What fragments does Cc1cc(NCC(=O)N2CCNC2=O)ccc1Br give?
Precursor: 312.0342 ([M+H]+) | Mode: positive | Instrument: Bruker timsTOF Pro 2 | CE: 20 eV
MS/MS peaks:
87.056 11 C3H7N2O+
99.056 2 C4H7N2O+
120.081 3 C8H10N+
127.051 72 C5H7N2O2+
197.992 100 C8H9BrN+
215.106 5 C12H13N3O+
233.116 4 C12H15N3O2+
294.023 7 C12H13BrN3O+
312.034 23 C12H15BrN3O2+
CCS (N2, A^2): 163.7
